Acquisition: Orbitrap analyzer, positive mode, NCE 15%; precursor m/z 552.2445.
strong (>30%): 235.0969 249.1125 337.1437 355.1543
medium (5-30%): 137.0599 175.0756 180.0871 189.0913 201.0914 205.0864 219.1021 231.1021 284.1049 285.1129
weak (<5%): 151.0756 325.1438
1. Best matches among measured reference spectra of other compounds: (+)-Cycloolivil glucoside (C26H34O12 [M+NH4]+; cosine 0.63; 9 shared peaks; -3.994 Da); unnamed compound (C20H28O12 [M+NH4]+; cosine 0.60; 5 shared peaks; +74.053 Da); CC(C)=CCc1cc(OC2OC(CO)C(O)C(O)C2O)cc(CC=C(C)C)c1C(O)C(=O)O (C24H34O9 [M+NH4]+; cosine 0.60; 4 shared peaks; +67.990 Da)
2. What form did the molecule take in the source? [M+NH4]+
3. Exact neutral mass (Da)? 534.2101
4. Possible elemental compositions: C27H34O11 (+1.1 ppm), C15H33F6N8O2PS (+3.3 ppm), C16H33F2N8O8P (-3.8 ppm), C19H36ClF5N2O7 (-4.6 ppm); 216 CHNOPSFCl formulas within 5 ppm
5. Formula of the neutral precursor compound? C27H34O11
6. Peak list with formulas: 355.1543 C21H23O5+, 337.1437 C21H21O4+, 249.1125 C14H17O4+, 235.0969 C13H15O4+, 219.1021 C13H15O3+, 205.0864 C12H13O3+, 189.0913 C12H13O2+, 175.0756 C11H11O2+
7. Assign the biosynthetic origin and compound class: Shikimates and Phenylpropanoids > Lignans > Furofuranoid lignans
8. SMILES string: COc1ccc(C2OCC3C(c4ccc(OC5OC(CO)C(O)C(O)C5O)c(OC)c4)OCC23)cc1OC
9. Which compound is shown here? Phillyrin
